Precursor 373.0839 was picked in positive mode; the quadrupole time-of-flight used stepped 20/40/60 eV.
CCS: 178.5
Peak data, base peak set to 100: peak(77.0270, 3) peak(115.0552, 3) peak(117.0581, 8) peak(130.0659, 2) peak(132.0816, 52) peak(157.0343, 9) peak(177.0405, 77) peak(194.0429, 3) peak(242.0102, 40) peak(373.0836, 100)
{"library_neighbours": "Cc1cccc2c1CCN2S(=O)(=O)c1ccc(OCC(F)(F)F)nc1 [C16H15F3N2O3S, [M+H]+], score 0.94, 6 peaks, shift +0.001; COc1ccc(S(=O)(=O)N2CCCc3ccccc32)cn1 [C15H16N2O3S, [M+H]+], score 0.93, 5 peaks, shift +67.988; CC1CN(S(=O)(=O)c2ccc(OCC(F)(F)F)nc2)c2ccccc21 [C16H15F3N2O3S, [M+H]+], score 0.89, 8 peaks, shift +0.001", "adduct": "[M+H]+", "formula": "C16H15F3N2O3S", "smiles": "O=S(=O)(c1ccc(OCC(F)(F)F)nc1)N1CCCc2ccccc21"}
